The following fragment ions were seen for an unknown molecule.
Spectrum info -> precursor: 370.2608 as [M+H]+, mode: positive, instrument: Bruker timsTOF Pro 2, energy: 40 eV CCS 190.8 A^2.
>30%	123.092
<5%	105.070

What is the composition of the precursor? C21H32N5O+. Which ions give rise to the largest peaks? 123.092 C7H11N2+. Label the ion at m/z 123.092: C7H11N2+. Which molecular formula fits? C21H31N5O. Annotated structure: Cc1nn(C)c(C)c1CNCc1cccc(CN2CCCC(C(N)=O)C2)c1.
